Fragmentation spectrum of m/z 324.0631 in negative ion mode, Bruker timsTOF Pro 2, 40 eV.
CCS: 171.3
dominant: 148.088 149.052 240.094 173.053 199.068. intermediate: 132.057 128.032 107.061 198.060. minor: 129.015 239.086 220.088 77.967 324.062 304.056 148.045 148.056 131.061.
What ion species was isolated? [M-H]-. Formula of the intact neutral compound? C14H13F2N3O2S. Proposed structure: Cc1nc(NS(=O)(=O)c2cc(F)ccc2F)cc(C2CC2)n1.
